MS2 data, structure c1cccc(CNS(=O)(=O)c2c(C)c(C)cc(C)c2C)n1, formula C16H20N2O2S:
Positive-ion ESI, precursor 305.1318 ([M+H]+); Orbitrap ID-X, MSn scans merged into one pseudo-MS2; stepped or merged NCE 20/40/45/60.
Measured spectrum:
# tall [30-100%]
305.1321 171.0223 133.1011 107.0602 79.0414
# medium [5-30%]
108.0680 105.0697 110.0599 151.1117 80.0493 91.0541
# short [0-5%]
53.0385
